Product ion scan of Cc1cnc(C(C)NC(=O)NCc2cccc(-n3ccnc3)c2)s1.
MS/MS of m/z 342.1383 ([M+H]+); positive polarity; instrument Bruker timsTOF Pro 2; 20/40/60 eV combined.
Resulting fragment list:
73.011(0.13) 126.038(1.00) 130.065(0.04) 143.064(0.12) 157.076(0.07) 158.084(0.10) 169.044(0.06) 174.103(0.11) 200.083(0.43) 217.109(0.05) 342.138(0.13)
CCS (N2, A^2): 180.9
